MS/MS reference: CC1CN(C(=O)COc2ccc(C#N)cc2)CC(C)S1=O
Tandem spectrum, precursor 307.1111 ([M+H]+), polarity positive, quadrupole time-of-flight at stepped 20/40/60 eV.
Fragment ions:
+++, > 30 % at m/z 217.0979 [C12H13N2O2+]; 91.0219 [C3H7OS+]; 102.0348 [C7H4N+]; 307.1117 [C15H19N2O3S+]; 132.0451 [C8H6NO+]; 130.0691 [C6H12NS+].
++, 5–30 % at m/z 73.0115 [C3H5S+]; 189.1036 [C11H13N2O+]; 104.0502 [C7H6N+]; 130.0403; 70.0659 [C4H8N+]; 289.1001 [C15H17N2O2S+].
+, ≤ 5 % at m/z 88.0224 [C3H6NS+]; 98.0972 [C6H12N+]; 99.0688 [C5H9NO+]; 257.1287 [C15H17N2O2+]; 75.0243 [C6H3+]; 222.0570 [C11H12NO2S+]; 120.0470 [C4H10NOS+].
